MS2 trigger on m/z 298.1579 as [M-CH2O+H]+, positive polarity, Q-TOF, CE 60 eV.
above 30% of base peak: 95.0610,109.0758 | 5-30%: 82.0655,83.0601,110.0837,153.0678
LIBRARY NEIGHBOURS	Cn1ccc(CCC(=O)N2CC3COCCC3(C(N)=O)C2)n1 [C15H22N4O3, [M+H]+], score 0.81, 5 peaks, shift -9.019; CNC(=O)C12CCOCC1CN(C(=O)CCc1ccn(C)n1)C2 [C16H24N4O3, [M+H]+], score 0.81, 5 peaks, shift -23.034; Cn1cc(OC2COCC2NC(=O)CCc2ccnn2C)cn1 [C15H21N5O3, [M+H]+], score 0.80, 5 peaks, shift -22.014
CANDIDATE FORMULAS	C15H25N3O3S (-1.5 ppm), C11H21N9OS (+6.8 ppm), C10H23ClFN7O2 (+8.0 ppm); 36 CHNOPSFCl formulas within 10 ppm
FORMULA	C15H25N3O3S
GROUPS	methoxy, sulfonamide, piperidine, pyrazole
SMILES	CCn1nccc1C1CCN(S(=O)(=O)C2(COC)CC2)CC1
